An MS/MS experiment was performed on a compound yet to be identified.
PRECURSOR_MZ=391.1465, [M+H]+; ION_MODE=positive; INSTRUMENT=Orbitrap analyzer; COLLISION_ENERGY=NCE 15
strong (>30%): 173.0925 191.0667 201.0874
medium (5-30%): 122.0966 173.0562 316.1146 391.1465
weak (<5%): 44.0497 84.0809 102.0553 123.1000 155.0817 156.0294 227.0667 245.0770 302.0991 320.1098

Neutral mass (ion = [M+H]+): 391.1465 - 1.0073 = 390.1392 Da.
Got 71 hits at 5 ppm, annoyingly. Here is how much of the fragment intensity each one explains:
C11H22F3N6O4P 0.0 ppm, 98%
C20H20F2N2O4 +0.3 ppm, 98%
C10H18F4N8O4 +1.3 ppm, 98%
C14H22N4O9 +1.4 ppm, 98%
Rather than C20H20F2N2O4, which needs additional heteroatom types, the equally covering C14H22N4O9 is selected (+1.4 ppm, RDBE 6).
Assign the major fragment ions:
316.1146 C12H18N3O7+, loss of glycine (C2H5NO2)
201.0874 C8H13N2O4+, loss of C6H10N2O5
191.0667 C6H11N2O5+, loss of C8H12N2O4
173.0925 C7H13N2O3+, loss of C7H10N2O6
173.0562 C6H9N2O4+, loss of C8H14N2O5
Bond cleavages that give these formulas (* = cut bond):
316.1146 *C(=O)C(CC(=O)O)NC(=O)C(CCC(=O)O)NC(=O)C(C)N
201.0874 *C(=O)C(CCC(=O)O)NC(=O)C(C)N
191.0667 *NC(CC(=O)O)C(=O)NCC(=O)O
173.0925 *C(CCC(=O)O)NC(=O)C(C)N
Top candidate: Epitalon, C14H22N4O9, SMILES CC(N)C(=O)NC(CCC(=O)O)C(=O)NC(CC(=O)O)C(=O)NCC(=O)O
Record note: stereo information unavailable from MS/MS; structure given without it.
